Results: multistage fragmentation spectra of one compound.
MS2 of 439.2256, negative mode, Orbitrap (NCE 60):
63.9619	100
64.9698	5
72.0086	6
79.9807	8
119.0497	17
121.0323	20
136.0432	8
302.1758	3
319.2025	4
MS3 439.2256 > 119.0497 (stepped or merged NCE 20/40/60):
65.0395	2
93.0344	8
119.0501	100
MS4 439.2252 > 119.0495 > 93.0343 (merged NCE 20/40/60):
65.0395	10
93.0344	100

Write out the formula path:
C22H35N2O5S- -(C14H28N2O4S)-> C8H7O- -(C2H2)-> C6H5O-
By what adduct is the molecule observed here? [M-H]-
Provide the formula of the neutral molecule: C22H36N2O5S
Top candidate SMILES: CCCCS(=O)(=O)NC(Cc1ccc(OCCCCC2CCNCC2)cc1)C(=O)O
Q: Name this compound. tirofiban
